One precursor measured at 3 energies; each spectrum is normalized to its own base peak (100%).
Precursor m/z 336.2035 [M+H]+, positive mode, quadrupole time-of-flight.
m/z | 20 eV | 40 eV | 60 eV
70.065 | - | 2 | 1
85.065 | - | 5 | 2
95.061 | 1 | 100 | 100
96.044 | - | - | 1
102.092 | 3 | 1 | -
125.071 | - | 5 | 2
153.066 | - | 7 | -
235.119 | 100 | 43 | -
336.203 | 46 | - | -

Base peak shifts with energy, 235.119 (C11H15N4O2+) first, then 95.061 (C5H7N2+) at the top of the ramp.
fragments	235.119 C11H15N4O2+, 95.061 C5H7N2+
formula	C16H25N5O3
smiles	COCC1CCN1C(=O)NC1CCCN(Cc2nccn2C)C1=O
name	2-(methoxymethyl)-N-{1-[(1-methyl-1H-imidazol-2-yl)methyl]-2-oxopiperidin-3-yl}azetidine-1-carboxamide
